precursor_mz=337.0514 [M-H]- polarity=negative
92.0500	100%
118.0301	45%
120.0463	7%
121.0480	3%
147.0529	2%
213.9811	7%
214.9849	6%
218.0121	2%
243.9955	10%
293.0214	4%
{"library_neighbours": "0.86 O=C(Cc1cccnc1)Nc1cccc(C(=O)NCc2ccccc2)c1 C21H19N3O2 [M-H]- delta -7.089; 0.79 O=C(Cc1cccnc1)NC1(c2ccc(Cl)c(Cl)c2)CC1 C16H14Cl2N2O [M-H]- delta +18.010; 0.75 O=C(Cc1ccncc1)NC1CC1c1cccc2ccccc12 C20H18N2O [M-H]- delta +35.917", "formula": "C16H16Cl2N2O2", "fragments": "213.9811 C9H6Cl2NO-, 118.0301 C7H4NO-, 92.0500 C6H6N-", "smiles": "O=C(Cc1cccnc1)N(CCO)Cc1ccc(Cl)c(Cl)c1", "instrument": "Bruker timsTOF Pro 2", "collision_energy": "20 eV", "ccs": "181.5"}
